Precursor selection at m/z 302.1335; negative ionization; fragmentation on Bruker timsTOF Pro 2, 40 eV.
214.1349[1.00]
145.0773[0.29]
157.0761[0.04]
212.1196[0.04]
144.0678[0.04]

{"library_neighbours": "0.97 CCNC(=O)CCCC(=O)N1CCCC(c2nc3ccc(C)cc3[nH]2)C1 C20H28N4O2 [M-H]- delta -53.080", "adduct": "[M-H]-", "candidate_formulas": "C16H21N3OS (+0.8 ppm), C18H22ClNO (+5.9 ppm), C8H20ClF2N7O (+7.2 ppm); 27 CHNOPSFCl formulas within 10 ppm", "formula": "C16H21N3OS", "fragments": "214.1349 C13H16N3-; 212.1196 C13H14N3-; 157.0761 C10H9N2-; 145.0773 C9H9N2-; 144.0678 C9H8N2-", "smiles": "CSCC(=O)N1CCCC(c2nc3cc(C)ccc3[nH]2)C1"}
